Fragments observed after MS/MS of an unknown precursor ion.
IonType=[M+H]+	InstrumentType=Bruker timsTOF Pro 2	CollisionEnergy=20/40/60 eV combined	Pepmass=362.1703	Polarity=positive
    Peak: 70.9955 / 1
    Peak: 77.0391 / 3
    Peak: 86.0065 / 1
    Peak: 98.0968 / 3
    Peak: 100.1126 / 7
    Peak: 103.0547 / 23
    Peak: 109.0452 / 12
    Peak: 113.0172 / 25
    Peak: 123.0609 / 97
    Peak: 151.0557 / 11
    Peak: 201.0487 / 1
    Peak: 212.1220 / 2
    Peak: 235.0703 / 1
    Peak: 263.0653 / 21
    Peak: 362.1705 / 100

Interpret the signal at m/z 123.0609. C8H8F+
The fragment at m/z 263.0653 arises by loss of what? C6H13N
Which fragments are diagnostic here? 109.0452 = fluorobenzyl; 77.0391 = phenyl
Elemental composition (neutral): C19H24FN3OS
How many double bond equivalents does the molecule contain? 9
Contained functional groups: amide; tertiary amine; benzene ring; piperidine; thiazole; aryl fluoride
Write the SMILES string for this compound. CC1CCN(Cc2csc(NC(=O)CCc3ccccc3F)n2)CC1
